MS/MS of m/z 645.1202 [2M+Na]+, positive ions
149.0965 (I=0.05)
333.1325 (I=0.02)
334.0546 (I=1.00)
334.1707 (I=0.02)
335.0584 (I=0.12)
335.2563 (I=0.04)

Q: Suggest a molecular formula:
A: C14H17NO3S2
Q: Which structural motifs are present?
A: sulfonamide; benzene ring; thiophene
Q: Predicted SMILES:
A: c1cc(C)cc(OCC)c1CNS(=O)(=O)c1ccsc1
Q: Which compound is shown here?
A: N-[(2-ethoxy-4-methylphenyl)methyl]thiophene-3-sulfonamide
Q: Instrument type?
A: Bruker timsTOF Pro 2
Q: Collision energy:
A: stepped 20/40/60 eV
Q: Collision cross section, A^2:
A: 223.6
